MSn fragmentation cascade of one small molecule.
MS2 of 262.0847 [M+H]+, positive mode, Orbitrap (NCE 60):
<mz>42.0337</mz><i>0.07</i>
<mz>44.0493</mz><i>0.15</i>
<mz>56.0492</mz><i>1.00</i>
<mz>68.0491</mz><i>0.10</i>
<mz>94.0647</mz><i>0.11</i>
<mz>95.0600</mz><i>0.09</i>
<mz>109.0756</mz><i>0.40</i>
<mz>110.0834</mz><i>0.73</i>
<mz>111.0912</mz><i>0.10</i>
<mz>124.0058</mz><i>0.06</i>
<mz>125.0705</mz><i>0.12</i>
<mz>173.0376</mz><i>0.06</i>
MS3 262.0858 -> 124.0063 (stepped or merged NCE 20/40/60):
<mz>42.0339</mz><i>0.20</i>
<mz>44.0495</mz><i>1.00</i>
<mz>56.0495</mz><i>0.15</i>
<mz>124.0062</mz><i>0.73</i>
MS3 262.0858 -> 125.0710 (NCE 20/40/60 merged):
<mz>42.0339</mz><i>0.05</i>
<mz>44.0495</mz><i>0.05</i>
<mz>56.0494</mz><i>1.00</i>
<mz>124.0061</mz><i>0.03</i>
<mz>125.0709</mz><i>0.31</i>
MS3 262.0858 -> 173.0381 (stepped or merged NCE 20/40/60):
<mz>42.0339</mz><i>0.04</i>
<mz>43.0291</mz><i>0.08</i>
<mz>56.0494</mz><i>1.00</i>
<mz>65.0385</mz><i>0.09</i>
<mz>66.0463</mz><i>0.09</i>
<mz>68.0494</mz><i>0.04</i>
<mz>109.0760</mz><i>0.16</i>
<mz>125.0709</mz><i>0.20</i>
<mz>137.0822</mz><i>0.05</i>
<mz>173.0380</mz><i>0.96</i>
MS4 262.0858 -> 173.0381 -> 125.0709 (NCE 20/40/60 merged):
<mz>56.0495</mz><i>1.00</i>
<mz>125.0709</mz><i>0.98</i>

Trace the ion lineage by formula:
C9H16N3O4S+ -(C7H10N2O)-> C2H6NO3S+
C9H16N3O4S+ -(C3H7NO2)-> C6H9N2O2S+ -(OS)-> C6H9N2O+
formula	C9H15N3O4S
smiles	C(C(=O)O)N(C)S(=O)(=O)c1c(C)nn(C)c1C
